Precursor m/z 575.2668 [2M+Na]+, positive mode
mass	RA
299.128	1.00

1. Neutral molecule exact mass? 276.1386
2. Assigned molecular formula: C14H17FN4O
3. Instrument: Bruker timsTOF Pro 2
4. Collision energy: 20/40/60 eV combined
5. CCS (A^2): 234.6
